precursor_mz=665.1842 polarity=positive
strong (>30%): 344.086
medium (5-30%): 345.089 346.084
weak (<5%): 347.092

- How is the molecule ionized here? [2M+Na]+
- Elemental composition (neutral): C15H19N3OS2
- Identify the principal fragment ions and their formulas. 344.086 C15H19N3NaOS2+
- Rings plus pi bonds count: 8
- Which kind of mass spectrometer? Bruker timsTOF Pro 2
- CE: 20 eV
- Collision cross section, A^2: 244.0
